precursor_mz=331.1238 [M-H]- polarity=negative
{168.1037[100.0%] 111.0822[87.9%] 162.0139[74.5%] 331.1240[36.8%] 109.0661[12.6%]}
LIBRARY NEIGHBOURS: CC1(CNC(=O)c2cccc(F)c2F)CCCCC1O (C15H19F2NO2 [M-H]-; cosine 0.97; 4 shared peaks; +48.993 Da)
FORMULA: C16H20N4O2S
FRAGMENTS: 168.1037 C9H14NO2-; 162.0139 C7H4N3S-; 111.0822 C7H11O-; 109.0661 C7H9O-
SMILES: CC1(CNC(=O)c2cnc(-c3ncccn3)s2)CCCCC1O
INSTRUMENT: Bruker timsTOF Pro 2
COLLISION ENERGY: 20/40/60 eV combined
CCS: 185.3
